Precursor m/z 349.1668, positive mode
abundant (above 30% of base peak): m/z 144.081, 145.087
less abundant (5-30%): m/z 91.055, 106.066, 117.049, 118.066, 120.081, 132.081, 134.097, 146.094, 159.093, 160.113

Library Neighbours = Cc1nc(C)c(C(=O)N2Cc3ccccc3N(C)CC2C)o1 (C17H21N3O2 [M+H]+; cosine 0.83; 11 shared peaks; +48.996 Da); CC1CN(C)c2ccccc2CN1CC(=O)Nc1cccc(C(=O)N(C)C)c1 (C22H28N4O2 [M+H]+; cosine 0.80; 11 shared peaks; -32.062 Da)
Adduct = [M+H]+
Neutral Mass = 348.1586
Candidate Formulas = C16H29Cl2F3 (-0.9 ppm), C20H20N4O2 (+2.6 ppm), C12H27F3N4S2 (-9.8 ppm); 60 CHNOPSFCl formulas within 10 ppm
Formula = C20H20N4O2
Precursor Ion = C20H21N4O2+
Fragments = 160.113 C11H14N+, 144.081 C10H10N+, 134.097 C9H12N+, 132.081 C9H10N+, 120.081 C8H10N+, 118.066 C8H8N+, 106.066 C7H8N+, 91.055 C7H7+
Name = N-(4-cyanophenyl)-2-(1,3-dimethyl-2,3,4,5-tetrahydro-1H-1,4-benzodiazepin-4-yl)-2-oxoacetamide
Smiles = CC1CN(C)c2ccccc2CN1C(=O)C(=O)Nc1ccc(C#N)cc1
Instrument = Bruker timsTOF Pro 2
Collision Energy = 60 eV
Ccs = 190.9
